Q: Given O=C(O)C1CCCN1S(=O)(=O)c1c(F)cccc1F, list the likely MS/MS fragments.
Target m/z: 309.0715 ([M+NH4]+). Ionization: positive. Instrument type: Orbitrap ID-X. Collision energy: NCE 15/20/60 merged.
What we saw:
101.019 22
111.024 24
127.019 26
129.014 282
131.030 26
141.026 259
147.025 97
170.955 49
176.982 458
188.966 35
246.039 999
292.045 160
